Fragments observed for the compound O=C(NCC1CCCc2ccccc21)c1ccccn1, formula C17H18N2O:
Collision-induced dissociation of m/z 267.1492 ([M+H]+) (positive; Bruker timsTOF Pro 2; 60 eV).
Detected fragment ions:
mz_values: [78.0339, 91.0547, 105.0705, 115.0547, 117.0704, 128.0623, 129.0701, 130.0776]
intensity_values: [277, 999, 383, 822, 411, 275, 360, 234]
annotation: ["C5H4N+", "C7H7+", "C8H9+", "C9H7+", "C9H9+", "C10H8+", "C10H9+", "C10H10+"]
Ion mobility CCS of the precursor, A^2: 163.5
